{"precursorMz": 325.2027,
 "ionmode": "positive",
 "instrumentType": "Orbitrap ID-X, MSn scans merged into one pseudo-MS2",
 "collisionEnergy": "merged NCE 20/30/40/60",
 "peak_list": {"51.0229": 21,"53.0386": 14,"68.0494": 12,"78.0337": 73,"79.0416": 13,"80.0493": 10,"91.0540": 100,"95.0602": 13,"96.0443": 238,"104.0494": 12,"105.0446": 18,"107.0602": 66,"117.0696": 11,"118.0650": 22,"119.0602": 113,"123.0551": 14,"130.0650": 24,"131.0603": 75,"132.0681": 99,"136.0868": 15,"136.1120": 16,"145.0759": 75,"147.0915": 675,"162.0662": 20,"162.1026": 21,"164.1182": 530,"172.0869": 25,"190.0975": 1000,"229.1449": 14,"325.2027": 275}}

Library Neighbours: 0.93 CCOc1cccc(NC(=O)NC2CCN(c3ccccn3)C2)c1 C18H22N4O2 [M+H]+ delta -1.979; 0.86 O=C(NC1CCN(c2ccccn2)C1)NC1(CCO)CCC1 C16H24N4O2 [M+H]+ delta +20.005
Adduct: [M+H]+
Neutral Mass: 324.1950
Formula: C19H24N4O
Diagnostic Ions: 91.0540 = benzyl/tropylium
Groups: urea, benzene ring, pyridine, pyrrolidine
Smiles: c1(CCCNC(=O)NC2CCN(c3ccccn3)C2)ccccc1
